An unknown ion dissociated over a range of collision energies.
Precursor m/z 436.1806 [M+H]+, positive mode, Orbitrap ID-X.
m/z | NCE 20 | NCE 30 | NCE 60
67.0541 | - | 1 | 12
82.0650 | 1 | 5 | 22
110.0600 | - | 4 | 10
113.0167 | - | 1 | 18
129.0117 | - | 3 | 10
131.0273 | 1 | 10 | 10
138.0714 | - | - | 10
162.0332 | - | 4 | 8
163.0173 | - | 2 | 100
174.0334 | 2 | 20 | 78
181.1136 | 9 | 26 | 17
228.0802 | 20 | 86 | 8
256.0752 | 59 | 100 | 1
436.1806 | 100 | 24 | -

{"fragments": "256.0752 C10H14N3O3S+; 228.0802 C9H14N3O2S+; 181.1136 C10H14FN2+; 174.0334 C5H8N3O2S+; 129.0117 C4H5N2OS+; 110.0600 C6H8NO+; 82.0650 C5H8N+; 67.0541 C5H7+", "formula": "C20H26FN5O3S", "name": "1-(4-FLUOROPHENYL)-4-{1-[(1-METHYL-1H-IMIDAZOL-4-YL)SULFONYL]PIPERIDINE-4-CARBONYL}PIPERAZINE", "smiles": "Cn1cnc(S(=O)(=O)N2CCC(C(=O)N3CCN(c4ccc(F)cc4)CC3)CC2)c1"}
